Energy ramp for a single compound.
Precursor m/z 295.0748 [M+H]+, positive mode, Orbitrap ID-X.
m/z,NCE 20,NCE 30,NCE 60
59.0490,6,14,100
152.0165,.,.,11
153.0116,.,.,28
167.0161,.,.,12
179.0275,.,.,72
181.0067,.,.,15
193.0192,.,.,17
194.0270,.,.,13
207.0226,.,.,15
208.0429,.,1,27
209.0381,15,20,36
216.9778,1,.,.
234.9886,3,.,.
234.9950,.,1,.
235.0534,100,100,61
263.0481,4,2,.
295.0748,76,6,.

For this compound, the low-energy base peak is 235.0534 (C11H11N2O2S+) and the high-energy base peak is 59.0490 (C3H7O+).
Fragments	235.0534 C11H11N2O2S+; 209.0381 C9H9N2O2S+; 207.0226 C9H7N2O2S+; 194.0270 C9H8NO2S+; 193.0192 C9H7NO2S+; 181.0067 C7H5N2O2S+; 179.0275 C8H7N2OS+; 153.0116 C6H5N2OS+
Formula	C13H14N2O4S
Smiles	CC(OC)C(=O)Nc1nc2cc3c(cc2s1)OCCO3
